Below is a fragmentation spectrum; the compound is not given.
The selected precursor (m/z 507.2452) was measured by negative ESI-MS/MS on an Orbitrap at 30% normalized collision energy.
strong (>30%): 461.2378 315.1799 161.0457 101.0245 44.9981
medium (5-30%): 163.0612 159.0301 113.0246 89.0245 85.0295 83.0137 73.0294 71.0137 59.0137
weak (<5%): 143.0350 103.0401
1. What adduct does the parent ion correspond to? [M+HCOO]-
2. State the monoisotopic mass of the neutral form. 462.2465
3. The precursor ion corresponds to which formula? C23H39O12-
4. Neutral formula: C22H38O10
5. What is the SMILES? CC1=CCC(C(C)(C)OC2OC(COC3OC(C)C(O)C(O)C3O)C(O)C(O)C2O)CC1
